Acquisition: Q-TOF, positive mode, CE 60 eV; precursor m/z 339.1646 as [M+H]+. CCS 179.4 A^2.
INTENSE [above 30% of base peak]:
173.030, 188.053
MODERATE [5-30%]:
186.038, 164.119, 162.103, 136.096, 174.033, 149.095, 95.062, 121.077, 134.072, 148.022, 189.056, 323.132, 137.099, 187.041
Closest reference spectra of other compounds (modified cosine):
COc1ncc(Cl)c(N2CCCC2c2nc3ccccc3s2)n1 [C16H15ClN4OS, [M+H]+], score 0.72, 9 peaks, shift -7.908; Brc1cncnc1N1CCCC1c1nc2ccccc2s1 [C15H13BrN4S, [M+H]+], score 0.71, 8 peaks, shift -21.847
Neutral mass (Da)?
338.1565
Which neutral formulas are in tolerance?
C16H29ClFO2P (-1.3 ppm), C19H22N4S (+2.4 ppm), C18H27ClN2S (-3.0 ppm), C11H21ClF2N8 (+8.1 ppm), C13H27N2O6P (-9.9 ppm); 46 CHNOPSFCl formulas within 10 ppm
What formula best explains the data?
C19H22N4S
Which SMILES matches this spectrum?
CC(C)(C)c1nccc(N2CCCC2c2nc3ccccc3s2)n1
Known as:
2-[1-(2-tert-butylpyrimidin-4-yl)pyrrolidin-2-yl]-1,3-benzothiazole
